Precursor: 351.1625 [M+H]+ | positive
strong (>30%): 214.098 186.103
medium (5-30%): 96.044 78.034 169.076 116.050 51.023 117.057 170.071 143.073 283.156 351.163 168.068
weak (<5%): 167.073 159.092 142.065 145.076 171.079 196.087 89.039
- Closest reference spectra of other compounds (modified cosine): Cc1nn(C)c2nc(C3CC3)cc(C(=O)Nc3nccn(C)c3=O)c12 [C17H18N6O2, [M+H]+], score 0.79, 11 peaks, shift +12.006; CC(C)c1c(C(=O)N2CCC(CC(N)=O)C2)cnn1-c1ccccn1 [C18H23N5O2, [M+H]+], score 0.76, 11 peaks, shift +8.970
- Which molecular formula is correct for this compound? C17H20F2N4O2
- Product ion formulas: 214.098 C12H12N3O+; 186.103 C11H12N3+; 169.076 C11H9N2+; 96.044 C5H6NO+; 78.034 C5H4N+
- Structural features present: amide, pyridine, pyrrolidine, pyrazole
- Which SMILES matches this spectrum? N1(C(=O)c2cnn(-c3ccccn3)c2C(C)C)CCC(OC(F)F)C1
- Instrument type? Orbitrap ID-X, MSn scans merged into one pseudo-MS2
- Which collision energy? NCE 20/30/40/60 merged
